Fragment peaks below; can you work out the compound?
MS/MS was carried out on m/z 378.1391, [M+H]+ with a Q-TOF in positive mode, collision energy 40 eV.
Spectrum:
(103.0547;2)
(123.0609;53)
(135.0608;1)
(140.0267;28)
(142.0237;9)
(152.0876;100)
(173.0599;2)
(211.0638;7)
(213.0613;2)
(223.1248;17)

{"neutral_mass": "377.1306", "fragments": "211.0638 C10H12ClN2O+, 152.0876 C9H11FN+, 123.0609 C8H8F+", "formula": "C19H21ClFN3O2", "rdbe": "10", "groups": "amide, tertiary amine, benzene ring, aryl fluoride, aryl chloride", "smiles": "CN(CC(=O)NCCc1ccc(F)cc1)CC(=O)Nc1ccc(Cl)cc1"}
